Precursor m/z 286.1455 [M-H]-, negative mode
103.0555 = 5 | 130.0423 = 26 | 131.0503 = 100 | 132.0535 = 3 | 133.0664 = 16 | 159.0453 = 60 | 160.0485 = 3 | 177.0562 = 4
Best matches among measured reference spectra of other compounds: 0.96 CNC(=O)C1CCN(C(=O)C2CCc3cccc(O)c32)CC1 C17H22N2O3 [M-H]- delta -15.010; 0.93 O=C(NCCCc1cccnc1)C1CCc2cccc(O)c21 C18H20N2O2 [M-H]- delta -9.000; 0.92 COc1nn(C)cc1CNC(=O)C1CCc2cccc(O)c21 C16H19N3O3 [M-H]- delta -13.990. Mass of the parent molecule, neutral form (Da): 287.1521. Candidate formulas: C10H21N7OS (-0.2 ppm), C17H21NO3 (+2.2 ppm), C15H18FN5 (-6.4 ppm), C14H25NO3S (-9.5 ppm); 16 CHNOPSFCl formulas within 10 ppm. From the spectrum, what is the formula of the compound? C17H21NO3. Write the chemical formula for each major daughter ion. 159.0453 C10H7O2-, 133.0664 C9H9O-, 131.0503 C9H7O-, 130.0423 C9H6O-, 103.0555 C8H7-. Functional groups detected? amide, phenol, alcohol, benzene ring, piperidine. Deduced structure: O=C(C1CCc2cccc(O)c21)N1CCCC2CC21CO. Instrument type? Bruker timsTOF Pro 2. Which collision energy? 40 eV. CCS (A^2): 179.2.
